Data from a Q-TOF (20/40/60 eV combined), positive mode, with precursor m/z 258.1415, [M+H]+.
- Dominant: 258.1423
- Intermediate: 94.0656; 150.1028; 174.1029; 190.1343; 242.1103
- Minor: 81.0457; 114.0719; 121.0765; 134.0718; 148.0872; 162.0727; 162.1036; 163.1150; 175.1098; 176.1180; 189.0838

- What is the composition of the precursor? C12H18F2N3O+
- Fragment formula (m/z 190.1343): C11H16N3+
- Based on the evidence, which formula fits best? C12H17F2N3O
- Tentative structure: CC(C)c1nccc(N2CCC(OC(F)F)C2)n1
